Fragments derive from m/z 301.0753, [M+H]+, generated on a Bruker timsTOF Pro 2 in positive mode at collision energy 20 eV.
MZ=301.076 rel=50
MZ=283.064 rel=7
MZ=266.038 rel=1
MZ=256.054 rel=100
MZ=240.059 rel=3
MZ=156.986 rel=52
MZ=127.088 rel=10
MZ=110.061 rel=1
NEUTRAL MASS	300.0677
FORMULA	C13H14ClFN2O3
FRAGMENTS	283.064 C13H13ClFN2O2+, 256.054 C12H12ClFNO2+, 156.986 C7H3ClFO+, 127.088 C6H11N2O+
SMILES	NC(=O)C1(O)CCCN(C(=O)c2ccc(Cl)cc2F)C1
